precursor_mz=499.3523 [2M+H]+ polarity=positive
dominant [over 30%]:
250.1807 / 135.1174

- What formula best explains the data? C15H23NO2
- Identify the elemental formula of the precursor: C30H47N2O4+
- Which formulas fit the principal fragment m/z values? 250.1807 C15H24NO2+, 135.1174 C10H15+
- Predicted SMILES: O=C(NC12CC3CC(CC(C3)C1)C2)C1CCCO1
- Instrument: Bruker timsTOF Pro 2
- Which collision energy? stepped 20/40/60 eV
- Collision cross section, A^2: 233.8
